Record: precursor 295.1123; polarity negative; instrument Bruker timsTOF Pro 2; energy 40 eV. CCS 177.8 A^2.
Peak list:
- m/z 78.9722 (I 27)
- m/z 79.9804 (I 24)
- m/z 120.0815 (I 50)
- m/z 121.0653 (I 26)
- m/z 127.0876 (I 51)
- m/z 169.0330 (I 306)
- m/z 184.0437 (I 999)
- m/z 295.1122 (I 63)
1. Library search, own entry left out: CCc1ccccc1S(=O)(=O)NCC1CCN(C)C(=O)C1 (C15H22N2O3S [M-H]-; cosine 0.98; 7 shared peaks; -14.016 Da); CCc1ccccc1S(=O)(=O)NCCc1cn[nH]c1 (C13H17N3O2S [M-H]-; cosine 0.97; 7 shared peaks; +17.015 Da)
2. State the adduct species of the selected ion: [M-H]-
3. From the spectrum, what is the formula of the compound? C14H20N2O3S
4. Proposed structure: N1CCC(NS(=O)(=O)c2ccccc2CC)CCC1=O
